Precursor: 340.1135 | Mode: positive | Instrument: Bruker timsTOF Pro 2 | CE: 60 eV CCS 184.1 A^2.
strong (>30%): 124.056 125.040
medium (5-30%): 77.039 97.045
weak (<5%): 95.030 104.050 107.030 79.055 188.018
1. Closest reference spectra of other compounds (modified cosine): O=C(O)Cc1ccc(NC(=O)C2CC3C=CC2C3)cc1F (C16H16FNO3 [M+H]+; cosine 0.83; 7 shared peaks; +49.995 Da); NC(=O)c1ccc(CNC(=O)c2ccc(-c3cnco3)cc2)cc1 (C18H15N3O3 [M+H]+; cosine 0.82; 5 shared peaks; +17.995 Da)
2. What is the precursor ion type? [M+H]+
3. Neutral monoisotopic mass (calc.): 339.1053
4. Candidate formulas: C15H18FN3O3S (+2.8 ppm), C15H21N3O2S2 (-3.8 ppm), C7H14F5N7O3 (-4.7 ppm), C16H19FNO4P (+7.8 ppm); 75 CHNOPSFCl formulas within 10 ppm
5. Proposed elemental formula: C15H18FN3O3S
6. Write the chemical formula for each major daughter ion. 124.056 C7H7FN+; 97.045 C6H6F+; 77.039 C6H5+
7. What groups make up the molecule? secondary amine; sulfonamide; benzene ring; aryl fluoride
8. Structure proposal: NS(=O)(=O)c1ccc(CNCc2noc3c2CCCC3)c(F)c1
